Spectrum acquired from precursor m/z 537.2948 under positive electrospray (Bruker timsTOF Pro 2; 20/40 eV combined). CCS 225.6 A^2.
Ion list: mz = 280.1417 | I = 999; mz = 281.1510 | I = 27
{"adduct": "[2M+Na]+", "neutral_mass": "257.1528", "formula": "C15H19N3O"}
